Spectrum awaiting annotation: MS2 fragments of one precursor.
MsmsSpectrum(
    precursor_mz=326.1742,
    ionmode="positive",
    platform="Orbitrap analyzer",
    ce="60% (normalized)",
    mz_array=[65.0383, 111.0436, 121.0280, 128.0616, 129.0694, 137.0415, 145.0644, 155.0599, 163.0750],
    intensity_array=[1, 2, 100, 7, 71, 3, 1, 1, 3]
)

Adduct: [M+H]+
Formula: C20H23NO3
Smiles: CC(C)Oc1ccc(C(=O)NCC2(O)Cc3ccccc3C2)cc1
